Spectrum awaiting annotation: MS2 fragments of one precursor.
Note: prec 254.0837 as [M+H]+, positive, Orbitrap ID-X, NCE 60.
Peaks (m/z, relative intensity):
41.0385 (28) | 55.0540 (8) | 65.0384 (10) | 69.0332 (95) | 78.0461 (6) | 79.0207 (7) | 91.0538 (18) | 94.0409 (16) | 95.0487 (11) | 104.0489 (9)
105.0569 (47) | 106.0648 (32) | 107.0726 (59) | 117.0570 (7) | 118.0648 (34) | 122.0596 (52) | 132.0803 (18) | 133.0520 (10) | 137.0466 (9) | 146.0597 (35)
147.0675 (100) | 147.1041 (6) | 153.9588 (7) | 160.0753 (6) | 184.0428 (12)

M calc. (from [M+H]+): 254.0837 - 1.0073 = 253.0764 Da
Taking C12H15NO3S from the 7 candidates at 5 ppm (-3.3 ppm error, RDBE 6).
Interpretation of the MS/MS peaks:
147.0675 C9H9NO+, loss of C3H7O2S
146.0597 C9H8NO+, loss of C3H8O2S
107.0726 C7H9N+, loss of C5H7O3S
105.0569 C7H7N+, loss of C5H9O3S
69.0332 C4H5O+, loss of C8H11NO2S
The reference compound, N(C)(C(=O)C1CC1)c1ccc(S(C)(=O)=O)cc1, has the formula C12H15NO3S.
